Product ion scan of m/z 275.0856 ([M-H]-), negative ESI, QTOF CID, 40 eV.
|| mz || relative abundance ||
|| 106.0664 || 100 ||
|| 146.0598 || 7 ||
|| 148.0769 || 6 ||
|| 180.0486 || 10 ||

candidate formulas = C14H16N2O2S (-1.3 ppm), C14H13F5 (-3.1 ppm), C8H18F2N2O4S (-9.6 ppm); 37 CHNOPSFCl formulas within 10 ppm
formula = C14H16N2O2S
smiles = Cc1ccc(NC(=O)CSCc2cc(C)on2)cc1
